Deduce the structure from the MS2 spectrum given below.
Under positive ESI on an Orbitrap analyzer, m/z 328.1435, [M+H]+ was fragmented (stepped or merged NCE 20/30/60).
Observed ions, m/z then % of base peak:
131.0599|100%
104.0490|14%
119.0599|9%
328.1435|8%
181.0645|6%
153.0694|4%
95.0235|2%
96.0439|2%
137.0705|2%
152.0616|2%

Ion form [M+H]+; neutral M computed as 328.1435 - 1.0073 = 327.1362.
Candidate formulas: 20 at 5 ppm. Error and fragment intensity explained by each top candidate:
C16H17F4N3 +1.1 ppm, 92%
C11H15F2N9O -1.6 ppm, 100%
C21H17N3O -2.9 ppm, 100%
C13H19ClFN7 -3.7 ppm, 93%
C14H22N3O4P +4.4 ppm, 93%
Result: C21H17N3O (-2.9 ppm, RDBE 15). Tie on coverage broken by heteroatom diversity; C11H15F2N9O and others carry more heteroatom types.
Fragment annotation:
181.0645 C13H9O+, loss of C8H9N3
153.0694 C12H9+, loss of C9H9N3O
131.0599 C8H7N2+, loss of C13H11NO
119.0599 C7H7N2+, loss of C14H11NO
104.0490 C7H6N+, loss of C14H12N2O
ID: O=C(NCc1cnn2ccccc12)c1ccc(-c2ccccc2)cc1  FORMULA: C21H17N3O
